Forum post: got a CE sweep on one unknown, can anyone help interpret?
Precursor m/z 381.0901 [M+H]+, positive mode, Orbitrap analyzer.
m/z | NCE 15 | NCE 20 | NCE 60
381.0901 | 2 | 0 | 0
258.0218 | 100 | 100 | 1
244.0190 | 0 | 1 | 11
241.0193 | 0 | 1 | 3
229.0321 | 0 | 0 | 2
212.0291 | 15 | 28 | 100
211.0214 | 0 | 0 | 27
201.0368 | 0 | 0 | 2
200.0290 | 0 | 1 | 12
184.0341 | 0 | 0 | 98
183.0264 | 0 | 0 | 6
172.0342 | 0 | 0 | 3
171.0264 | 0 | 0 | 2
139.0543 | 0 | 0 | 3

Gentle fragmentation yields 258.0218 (C13H8NO3S+) as the main ion, while stronger fragmentation makes 212.0291 (C13H8OS+) the main ion.
- Identify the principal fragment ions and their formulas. 258.0218 C13H8NO3S+; 212.0291 C13H8OS+; 211.0214 C13H7OS+; 200.0290 C12H8OS+; 184.0341 C12H8S+
- Formula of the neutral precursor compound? C20H16N2O4S
- What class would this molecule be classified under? Benzene and substituted derivatives / Anilides
- Structure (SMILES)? COc1ccccc1NC(=O)c1ccccc1Sc1ccc([N+](=O)[O-])cc1
- Record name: RN-18
